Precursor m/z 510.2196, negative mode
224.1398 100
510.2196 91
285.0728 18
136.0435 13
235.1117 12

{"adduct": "[M-H]-", "formula": "C23H37N5O4S2", "fragments": "285.0728 C12H17N2O2S2-; 224.1398 C11H18N3O2-; 136.0435 C4H10NO2S-", "class": "Benzene and substituted derivatives", "smiles": "C1(CNS(=O)(=O)CCNCC)(c2ccccc2)SC(NC(=O)C(C)(C)C)=NN1C(=O)C(C)(C)C", "name": "Litronesib", "instrument": "Orbitrap ID-X", "collision_energy": "20% (normalized)"}
